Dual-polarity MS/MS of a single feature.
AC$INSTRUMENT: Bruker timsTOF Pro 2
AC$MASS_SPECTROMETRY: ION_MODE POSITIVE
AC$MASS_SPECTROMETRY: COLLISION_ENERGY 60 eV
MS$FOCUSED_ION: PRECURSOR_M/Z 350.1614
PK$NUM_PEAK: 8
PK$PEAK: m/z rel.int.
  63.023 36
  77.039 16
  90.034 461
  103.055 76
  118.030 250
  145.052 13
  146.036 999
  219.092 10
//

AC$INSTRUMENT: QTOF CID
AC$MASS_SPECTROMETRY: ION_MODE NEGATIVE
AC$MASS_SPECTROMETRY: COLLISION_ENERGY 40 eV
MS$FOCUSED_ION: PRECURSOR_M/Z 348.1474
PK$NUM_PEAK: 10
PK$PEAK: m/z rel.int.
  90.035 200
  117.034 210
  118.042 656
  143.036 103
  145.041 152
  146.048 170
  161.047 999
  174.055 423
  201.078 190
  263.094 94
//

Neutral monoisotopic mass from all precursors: 349.1541 from 350.1614 as [M+H]+, 349.1547 from 348.1474 as [M-H]-.
formula	C19H19N5O2
fragments	from the [M-H]- precursor, 201.078 C10H9N4O-, 174.055 C10H8NO2-, 161.047 C7H5N4O-, 118.042 C6H4N3-, 90.035 C6H4N-
smiles	O=C(NC(Cc1ccccc1)C(=O)NC1CC1)c1cccc2nn[nH]c12
